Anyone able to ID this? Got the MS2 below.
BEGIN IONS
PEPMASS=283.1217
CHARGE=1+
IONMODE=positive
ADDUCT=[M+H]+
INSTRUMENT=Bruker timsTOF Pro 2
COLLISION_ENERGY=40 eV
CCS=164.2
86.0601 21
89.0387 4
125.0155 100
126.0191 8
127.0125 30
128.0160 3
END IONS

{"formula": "C14H19ClN2O2", "smiles": "CCN(Cc1ccccc1Cl)C(=O)C1CNCCO1"}
